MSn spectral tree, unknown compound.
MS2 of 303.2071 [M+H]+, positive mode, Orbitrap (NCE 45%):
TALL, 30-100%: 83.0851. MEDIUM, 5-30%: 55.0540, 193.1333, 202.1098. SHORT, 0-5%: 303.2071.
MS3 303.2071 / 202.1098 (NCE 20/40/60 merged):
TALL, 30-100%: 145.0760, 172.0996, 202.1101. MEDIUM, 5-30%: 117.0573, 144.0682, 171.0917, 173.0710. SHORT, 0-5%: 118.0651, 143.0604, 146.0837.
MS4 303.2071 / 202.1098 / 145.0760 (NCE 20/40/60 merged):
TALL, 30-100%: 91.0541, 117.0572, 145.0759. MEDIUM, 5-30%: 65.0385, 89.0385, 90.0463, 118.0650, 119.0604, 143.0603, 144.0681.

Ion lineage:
C18H27N2O2+, minus C6H13O gives C12H14N2O+, minus C3H5O gives C9H9N2+
{"formula": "C18H26N2O2", "smiles": "Cc1ccc(N2CCOCC2)c(NC(=O)C2CCCCC2)c1"}
